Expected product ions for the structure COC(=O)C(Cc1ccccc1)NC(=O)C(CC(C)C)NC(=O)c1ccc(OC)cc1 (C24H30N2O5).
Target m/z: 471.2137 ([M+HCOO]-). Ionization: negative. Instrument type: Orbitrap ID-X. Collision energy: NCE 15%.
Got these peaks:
peak_mz | INTENSITY
425.2061 | 1.00
393.1798 | 0.12
349.1900 | 0.03
263.1382 | 0.04
242.1170 | 0.08
150.0549 | 0.05
44.9976 | 0.07
